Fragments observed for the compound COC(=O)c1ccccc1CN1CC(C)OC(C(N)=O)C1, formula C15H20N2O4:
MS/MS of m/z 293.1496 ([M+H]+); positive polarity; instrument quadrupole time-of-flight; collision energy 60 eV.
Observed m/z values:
30-100%:
91.0547 [C7H7+]
5-30%:
119.0496 [C8H7O+] 149.0601 [C9H9O2+]
0-5%:
65.0392 [C5H5+]
CCS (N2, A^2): 167.3
